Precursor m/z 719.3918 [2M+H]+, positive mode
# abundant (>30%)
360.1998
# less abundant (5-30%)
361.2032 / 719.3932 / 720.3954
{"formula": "C21H29NO2S", "fragments": "360.1998 C21H30NO2S+", "instrument": "Bruker timsTOF Pro 2", "collision_energy": "20 eV", "ccs": "270.6"}
